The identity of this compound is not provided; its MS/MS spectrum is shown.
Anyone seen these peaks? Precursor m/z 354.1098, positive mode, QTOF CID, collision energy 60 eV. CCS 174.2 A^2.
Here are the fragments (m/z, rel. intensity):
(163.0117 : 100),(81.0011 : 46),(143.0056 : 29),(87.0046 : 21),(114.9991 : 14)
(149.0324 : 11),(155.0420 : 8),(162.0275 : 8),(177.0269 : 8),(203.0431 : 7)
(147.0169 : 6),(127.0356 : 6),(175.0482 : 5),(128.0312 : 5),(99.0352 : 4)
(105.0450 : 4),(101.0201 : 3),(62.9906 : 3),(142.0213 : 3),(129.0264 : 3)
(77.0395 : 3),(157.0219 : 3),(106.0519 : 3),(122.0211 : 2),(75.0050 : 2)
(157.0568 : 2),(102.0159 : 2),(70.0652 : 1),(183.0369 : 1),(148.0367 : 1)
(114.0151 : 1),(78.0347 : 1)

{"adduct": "[M+H]+", "formula": "C13H18F3N3O3S", "smiles": "CC(CCS(C)(=O)=O)NC(=O)c1cc(C(F)(F)F)nn1C1CC1", "name": "1-cyclopropyl-N-(4-methanesulfonylbutan-2-yl)-3-(trifluoromethyl)-1H-pyrazole-5-carboxamide"}
